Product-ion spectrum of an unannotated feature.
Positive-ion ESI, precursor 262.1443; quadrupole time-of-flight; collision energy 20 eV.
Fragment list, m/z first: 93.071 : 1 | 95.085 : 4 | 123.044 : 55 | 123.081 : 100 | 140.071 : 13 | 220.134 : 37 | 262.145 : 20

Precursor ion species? [M+H-NH3]+
Based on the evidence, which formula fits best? C15H22N2O3
Proposed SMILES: CCc1occc1C(=O)NC1(CC(N)=O)CCCCC1
